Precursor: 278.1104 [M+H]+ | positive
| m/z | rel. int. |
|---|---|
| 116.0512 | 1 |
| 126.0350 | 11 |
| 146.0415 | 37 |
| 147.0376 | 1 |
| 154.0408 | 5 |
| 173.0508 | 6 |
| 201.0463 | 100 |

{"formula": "C14H13F2N3O", "smiles": "CC(F)CNC(=O)c1ccc(-c2cncnc2)cc1F", "instrument": "Bruker timsTOF Pro 2", "collision_energy": "40 eV", "ccs": "162.6"}
